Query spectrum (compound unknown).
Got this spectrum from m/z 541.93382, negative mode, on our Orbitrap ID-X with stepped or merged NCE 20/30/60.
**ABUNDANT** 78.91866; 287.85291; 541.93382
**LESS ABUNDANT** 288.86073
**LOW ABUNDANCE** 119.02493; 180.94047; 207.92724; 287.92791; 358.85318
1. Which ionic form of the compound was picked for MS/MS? [M-H]-
2. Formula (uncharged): C22H15Br2N3O4
3. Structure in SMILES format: O=C(NCc1ccc(Oc2ccccc2)cc1)c1nc(-c2cc(Br)c(O)c(Br)c2)no1
